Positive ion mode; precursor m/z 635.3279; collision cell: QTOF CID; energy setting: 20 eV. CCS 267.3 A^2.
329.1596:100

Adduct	[2M+Na]+
Formula	C15H22N4O3
